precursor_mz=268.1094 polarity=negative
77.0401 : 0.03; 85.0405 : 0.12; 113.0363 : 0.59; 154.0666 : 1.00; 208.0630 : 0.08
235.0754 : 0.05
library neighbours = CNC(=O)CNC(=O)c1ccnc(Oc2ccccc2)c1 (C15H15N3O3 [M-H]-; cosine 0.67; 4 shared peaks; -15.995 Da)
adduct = [M-H]-
neutral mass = 269.1164
candidate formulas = C15H15N3O2 (+0.9 ppm), C8H20FN5S2 (+8.4 ppm), C9H20ClN3O4 (+9.1 ppm), C8H20N3O5P (+9.7 ppm); 19 CHNOPSFCl formulas within 10 ppm
formula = C15H15N3O2
precursor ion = C15H14N3O2-
fragments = 235.0754 C14H9N3O-; 208.0630 C13H8N2O-; 154.0666 C11H8N-; 113.0363 C4H5N2O2-; 85.0405 C3H5N2O-
smiles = CC(NC(=O)c1cncc(-c2ccccc2)c1)C(N)=O
instrument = Bruker timsTOF Pro 2
collision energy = 40 eV
ccs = 168.4
